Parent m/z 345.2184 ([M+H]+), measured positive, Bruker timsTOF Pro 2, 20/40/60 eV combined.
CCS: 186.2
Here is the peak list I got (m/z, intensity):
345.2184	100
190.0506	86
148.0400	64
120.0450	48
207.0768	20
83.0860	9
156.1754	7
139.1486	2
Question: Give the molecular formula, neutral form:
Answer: C20H28N2O3
Question: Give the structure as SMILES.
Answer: CC(C)(C)C1CCCCC1NC(=O)CC1Oc2ccccc2NC1=O
Question: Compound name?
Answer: N-(2-tert-butylcyclohexyl)-2-(3-oxo-3,4-dihydro-2H-1,4-benzoxazin-2-yl)acetamide
